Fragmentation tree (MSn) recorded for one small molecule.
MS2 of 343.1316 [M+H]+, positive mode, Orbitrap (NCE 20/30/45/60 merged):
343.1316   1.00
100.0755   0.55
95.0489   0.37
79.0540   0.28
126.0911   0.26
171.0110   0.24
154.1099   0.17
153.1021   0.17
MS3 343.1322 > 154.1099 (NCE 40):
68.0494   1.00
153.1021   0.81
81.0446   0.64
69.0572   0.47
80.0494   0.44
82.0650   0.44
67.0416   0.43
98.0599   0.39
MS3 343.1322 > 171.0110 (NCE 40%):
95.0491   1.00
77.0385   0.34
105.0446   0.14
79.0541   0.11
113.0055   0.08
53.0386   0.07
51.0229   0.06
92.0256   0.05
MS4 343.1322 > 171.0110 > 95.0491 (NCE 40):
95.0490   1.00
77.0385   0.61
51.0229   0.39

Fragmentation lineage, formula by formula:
C15H23N2O5S+ -(C7H9O4S)-> C8H14N2O+
C15H23N2O5S+ -(C8H16N2O2)-> C7H7O3S+ -(CO2S)-> C6H7O+
{"formula": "C15H22N2O5S", "smiles": "COc1ccccc1S(=O)(=O)N1CC(O)C(N2CCOCC2)C1", "name": "rac-(3R,4R)-1-(2-methoxybenzenesulfonyl)-4-(morpholin-4-yl)pyrrolidin-3-ol"}
